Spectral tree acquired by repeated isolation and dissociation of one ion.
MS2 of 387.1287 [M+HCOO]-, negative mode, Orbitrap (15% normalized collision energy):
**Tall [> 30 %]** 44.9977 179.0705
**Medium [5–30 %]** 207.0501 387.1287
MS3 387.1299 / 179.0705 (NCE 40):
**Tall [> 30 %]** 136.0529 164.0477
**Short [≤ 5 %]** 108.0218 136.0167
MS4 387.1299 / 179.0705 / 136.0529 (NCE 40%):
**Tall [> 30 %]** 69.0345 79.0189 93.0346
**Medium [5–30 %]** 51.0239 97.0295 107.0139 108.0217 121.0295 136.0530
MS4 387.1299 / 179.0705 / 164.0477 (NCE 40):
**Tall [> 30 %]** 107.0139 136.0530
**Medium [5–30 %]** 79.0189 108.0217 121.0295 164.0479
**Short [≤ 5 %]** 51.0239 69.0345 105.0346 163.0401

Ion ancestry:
C17H23O10-, minus C7H12O7 gives C10H11O3-, minus C2H3O gives C8H8O2-
C17H23O10-, minus C7H12O7 gives C10H11O3-, minus CH3 gives C9H8O3-
Suggest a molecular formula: C16H22O8. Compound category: Organic oxygen compounds > Organooxygen compounds. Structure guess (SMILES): CCC(=O)c1ccc(OC2OC(CO)C(O)C(O)C2O)c(OC)c1. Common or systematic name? Praeroside.
